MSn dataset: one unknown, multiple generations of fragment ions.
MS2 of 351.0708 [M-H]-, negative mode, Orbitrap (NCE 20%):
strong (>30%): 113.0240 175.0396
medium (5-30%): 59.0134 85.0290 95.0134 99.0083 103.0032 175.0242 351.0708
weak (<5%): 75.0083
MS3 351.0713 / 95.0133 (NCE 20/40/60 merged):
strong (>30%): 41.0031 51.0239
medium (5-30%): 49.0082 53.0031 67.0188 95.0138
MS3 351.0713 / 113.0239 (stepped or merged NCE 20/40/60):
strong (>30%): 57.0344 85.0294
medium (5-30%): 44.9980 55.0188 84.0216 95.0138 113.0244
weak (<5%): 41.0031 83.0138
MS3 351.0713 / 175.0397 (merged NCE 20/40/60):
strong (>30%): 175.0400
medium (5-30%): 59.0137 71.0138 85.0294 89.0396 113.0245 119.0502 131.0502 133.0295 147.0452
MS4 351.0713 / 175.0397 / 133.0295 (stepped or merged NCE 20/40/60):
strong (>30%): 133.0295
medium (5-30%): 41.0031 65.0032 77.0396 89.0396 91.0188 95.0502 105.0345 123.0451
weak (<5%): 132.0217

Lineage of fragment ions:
C16H15O9-, minus C11H12O7 gives C5H3O2-
C16H15O9-, minus C11H10O6 gives C5H5O3-
C16H15O9-, minus C6H8O6 gives C10H7O3-, minus C2H2O gives C8H5O2-
FORMULA	C16H16O9
CLASS	Coumarins and derivatives / Coumarin glycosides
SMILES	Cc1cc(=O)oc2cc(OC3OC(C(=O)O)C(O)C(O)C3O)ccc12
